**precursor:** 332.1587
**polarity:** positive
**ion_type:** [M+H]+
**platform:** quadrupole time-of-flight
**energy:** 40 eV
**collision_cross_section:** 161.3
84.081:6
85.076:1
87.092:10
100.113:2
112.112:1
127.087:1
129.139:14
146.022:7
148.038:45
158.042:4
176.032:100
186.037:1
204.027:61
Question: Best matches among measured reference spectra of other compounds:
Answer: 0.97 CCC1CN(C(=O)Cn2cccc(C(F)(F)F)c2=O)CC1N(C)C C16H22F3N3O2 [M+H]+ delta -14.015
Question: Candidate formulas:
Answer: C10H26FN5O2S2 (+0.7 ppm), C10H26N3O7P (+1.8 ppm), C15H20F3N3O2 (+2.0 ppm), C17H21N3O4 (-5.4 ppm), C14H28Cl2FNO2 (+10.0 ppm); 43 CHNOPSFCl formulas within 10 ppm
Question: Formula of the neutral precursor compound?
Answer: C15H20F3N3O2
Question: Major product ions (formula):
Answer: 204.027 C8H5F3NO2+, 176.032 C7H5F3NO+, 148.038 C6H5F3N+, 129.139 C7H17N2+, 87.092 C4H11N2+
Question: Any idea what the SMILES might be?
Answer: CC1CN(C(=O)Cn2cccc(C(F)(F)F)c2=O)CC1N(C)C
